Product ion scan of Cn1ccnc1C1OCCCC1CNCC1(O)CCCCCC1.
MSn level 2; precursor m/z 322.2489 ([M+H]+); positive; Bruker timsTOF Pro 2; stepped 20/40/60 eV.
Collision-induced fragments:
67.0544[4.4] C5H7+ | 83.0605[4.5] C4H7N2+ | 95.0606[5.1] C5H7N2+ | 109.1017[7.5] C8H13+ | 111.0556[11.0] C5H7N2O+ | 121.0764[4.7] C7H9N2+ | 122.0837[4.5] C7H10N2+ | 138.1283[8.6] C9H16N+ | 149.1077[5.1] C9H13N2+ | 165.1029[9.6] C9H13N2O+ | 167.1186[44.5] C9H15N2O+ | 179.1187[55.1] C10H15N2O+ | 181.1340[12.5] C10H17N2O+ | 304.2389[27.6] C18H30N3O+ | 322.2496[100.0] C18H32N3O2+
Collision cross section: 179.2
